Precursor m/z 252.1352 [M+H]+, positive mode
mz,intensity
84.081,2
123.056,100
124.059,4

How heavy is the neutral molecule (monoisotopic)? 251.1270. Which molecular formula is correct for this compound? C12H17N3O3. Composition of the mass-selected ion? C12H18N3O3+. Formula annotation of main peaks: 123.056 C6H7N2O+. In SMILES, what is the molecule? C1(N(C(=O)c2cc(C)n(C)n2)C(C)C(=O)O)CC1. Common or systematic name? 2-[N-cyclopropyl-1-(1,5-dimethyl-1H-pyrazol-3-yl)formamido]propanoic acid. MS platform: Bruker timsTOF Pro 2. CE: 40 eV.
